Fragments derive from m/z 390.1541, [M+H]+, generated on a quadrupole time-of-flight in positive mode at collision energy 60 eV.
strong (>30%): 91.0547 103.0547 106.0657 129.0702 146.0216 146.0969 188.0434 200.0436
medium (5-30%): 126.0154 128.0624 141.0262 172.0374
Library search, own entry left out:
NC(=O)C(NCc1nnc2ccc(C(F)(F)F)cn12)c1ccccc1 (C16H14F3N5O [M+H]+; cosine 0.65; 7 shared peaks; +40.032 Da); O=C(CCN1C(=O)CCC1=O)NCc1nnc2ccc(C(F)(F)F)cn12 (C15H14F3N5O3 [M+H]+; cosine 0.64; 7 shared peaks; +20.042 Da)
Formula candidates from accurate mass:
C19H18F3N5O (+1.2 ppm), C19H26F3NS2 (+2.4 ppm), C16H20ClN9O (-2.9 ppm); 101 CHNOPSFCl formulas within 10 ppm
What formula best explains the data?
C19H18F3N5O
Annotate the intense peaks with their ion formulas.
200.0436 C8H5F3N3+; 188.0434 C7H5F3N3+; 146.0969 C10H12N+; 106.0657 C7H8N+; 103.0547 C8H7+
Which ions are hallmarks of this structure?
91.0547 = benzyl/tropylium
Rings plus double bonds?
12
Tentative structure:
O=C(NC1CC1)C(NCc1nnc2ccc(C(F)(F)F)cn12)c1ccccc1
Assigned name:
N-cyclopropyl-2-phenyl-2-({[6-(trifluoromethyl)-[1,2,4]triazolo[4,3-a]pyridin-3-yl]methyl}amino)acetamide
